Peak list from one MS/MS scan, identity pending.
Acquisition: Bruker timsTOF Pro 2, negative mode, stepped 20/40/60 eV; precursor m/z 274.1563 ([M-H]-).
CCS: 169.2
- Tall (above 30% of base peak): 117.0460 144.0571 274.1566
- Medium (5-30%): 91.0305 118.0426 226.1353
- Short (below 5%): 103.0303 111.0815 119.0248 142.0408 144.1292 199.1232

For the [M-H]- case the neutral comes to 274.1563 + 1.0073 = 275.1636 Da.
Only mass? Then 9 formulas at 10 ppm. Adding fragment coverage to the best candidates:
C15H21N3O2 +0.7 ppm, 97%
C12H22FN3O3 -3.4 ppm, 12%
C8H18FN9O +6.3 ppm, 17%
Checked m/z 226.1353 again - fits C14H16N3- under C15H21N3O2, nothing fits under C8H18FN9O.
Chosen: C15H21N3O2. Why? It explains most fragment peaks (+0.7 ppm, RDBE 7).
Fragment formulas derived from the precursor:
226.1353 C14H16N3-, loss of CH4O2
144.0571 C8H6N3-, loss of C7H14O2
118.0426 C6H4N3-, loss of C9H16O2
117.0460 C7H5N2-, loss of C8H15NO2
91.0305 C5H3N2-, loss of C10H17NO2
Annotated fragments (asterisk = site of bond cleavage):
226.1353 *C(Nc1ccc(C#N)cn1)C(*)C1CCCCC1
144.0571 *CC(*)Nc1ccc(C#N)cn1
118.0426 *Nc1ccc(C#N)cn1
91.0305 *Nc1ccc(*)cn1
The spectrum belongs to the C15H21N3O2 compound OC(C1CCCCC1)C(CO)Nc1ccc(C#N)cn1.
